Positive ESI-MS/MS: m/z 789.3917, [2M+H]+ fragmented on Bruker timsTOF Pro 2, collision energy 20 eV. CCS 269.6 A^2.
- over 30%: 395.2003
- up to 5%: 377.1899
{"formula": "C20H30N2O4S"}
